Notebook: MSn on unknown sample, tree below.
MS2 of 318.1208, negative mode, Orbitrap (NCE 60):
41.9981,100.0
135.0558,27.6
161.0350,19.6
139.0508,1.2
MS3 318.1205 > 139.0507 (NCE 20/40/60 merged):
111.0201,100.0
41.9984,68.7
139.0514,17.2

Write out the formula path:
C14H16N5O4- -(C8H9N3O2)-> C6H7N2O2-
1. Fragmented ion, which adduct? [M-H]-
2. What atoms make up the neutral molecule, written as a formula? C14H17N5O4
3. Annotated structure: NC(=O)NC(=O)c1cccc(NC(=O)CN2CCCNC2=O)c1
